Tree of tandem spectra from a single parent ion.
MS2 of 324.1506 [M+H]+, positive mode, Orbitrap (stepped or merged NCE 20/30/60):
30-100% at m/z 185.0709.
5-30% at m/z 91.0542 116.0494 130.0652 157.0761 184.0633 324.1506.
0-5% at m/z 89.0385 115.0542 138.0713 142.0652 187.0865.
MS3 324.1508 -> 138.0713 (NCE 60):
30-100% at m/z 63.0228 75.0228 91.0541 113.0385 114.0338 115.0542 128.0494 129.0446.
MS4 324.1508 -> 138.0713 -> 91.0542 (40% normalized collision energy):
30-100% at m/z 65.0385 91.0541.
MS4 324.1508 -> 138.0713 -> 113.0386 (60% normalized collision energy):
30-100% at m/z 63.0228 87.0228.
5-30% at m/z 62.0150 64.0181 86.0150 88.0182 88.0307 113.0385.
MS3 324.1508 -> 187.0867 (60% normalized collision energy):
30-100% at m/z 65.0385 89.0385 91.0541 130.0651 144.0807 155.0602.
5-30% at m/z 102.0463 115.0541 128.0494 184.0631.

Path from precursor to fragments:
C19H19FN3O+ -(C11H10N2O)-> C8H9FN+ -(CH2FN)-> C7H7+
C19H19FN3O+ -(C8H8FN)-> C11H11N2O+
- What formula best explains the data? C19H18FN3O
- Compound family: Organic oxygen compounds > Organooxygen compounds > Ethers
- Write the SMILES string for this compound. Fc1ccccc1CCNCc1cccc(Oc2ncccn2)c1
